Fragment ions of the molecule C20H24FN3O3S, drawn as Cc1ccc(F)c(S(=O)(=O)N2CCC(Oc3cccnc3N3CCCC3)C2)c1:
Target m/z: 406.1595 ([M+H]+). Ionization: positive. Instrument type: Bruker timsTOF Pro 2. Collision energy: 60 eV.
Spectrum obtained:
mzs: [82.0296, 83.0303, 109.0456, 111.0559, 123.0559, 135.0560, 163.0871, 165.1028]
intensities: [21, 12, 63, 12, 100, 12, 51, 81]
label: [null, null, "C7H6F+", null, null, null, "C9H11N2O+", null]
CCS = 190.3
